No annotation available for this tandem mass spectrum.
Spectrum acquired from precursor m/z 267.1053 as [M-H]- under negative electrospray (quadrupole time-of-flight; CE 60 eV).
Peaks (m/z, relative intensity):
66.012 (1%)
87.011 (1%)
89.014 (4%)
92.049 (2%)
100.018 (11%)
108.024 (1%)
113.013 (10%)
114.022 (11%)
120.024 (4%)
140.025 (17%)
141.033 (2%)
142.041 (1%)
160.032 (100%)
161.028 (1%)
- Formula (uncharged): C15H13FN4
- What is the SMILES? Cc1cncc(CNc2ncnc3c(F)cccc23)c1
